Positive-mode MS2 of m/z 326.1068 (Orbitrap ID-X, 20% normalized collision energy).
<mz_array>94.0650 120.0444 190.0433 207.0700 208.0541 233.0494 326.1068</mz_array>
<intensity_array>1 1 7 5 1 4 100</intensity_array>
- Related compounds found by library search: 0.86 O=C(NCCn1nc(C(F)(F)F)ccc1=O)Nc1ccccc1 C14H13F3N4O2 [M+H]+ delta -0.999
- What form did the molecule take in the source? [M+H]+
- Which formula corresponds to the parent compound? C16H15N5OS
- Annotated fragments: 233.0494 C10H9N4OS+; 207.0700 C9H11N4S+; 190.0433 C9H8N3S+
- Which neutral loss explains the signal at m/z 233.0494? C6H7N
- Enter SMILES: c1ccc(CC(=O)NC2CN(c3ncnc4ccsc34)C2)cn1
